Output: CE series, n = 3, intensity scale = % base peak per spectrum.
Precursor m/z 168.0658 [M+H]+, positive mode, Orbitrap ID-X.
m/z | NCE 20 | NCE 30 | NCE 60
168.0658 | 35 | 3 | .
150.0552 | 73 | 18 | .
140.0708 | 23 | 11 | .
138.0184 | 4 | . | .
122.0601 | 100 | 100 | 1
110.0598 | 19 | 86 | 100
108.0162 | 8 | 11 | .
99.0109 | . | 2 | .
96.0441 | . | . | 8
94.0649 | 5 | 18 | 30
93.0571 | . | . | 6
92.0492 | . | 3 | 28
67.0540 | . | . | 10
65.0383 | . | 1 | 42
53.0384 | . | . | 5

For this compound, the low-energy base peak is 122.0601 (C7H8NO+) and the high-energy base peak is 110.0598 (C6H8NO+).
What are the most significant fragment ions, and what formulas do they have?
150.0552 C8H8NO2+; 140.0708 C7H10NO2+; 122.0601 C7H8NO+; 110.0598 C6H8NO+; 94.0649 C6H8N+; 92.0492 C6H6N+
Formula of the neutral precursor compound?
C8H9NO3
Resolved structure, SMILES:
Cc1cccn(CC(=O)O)c1=O
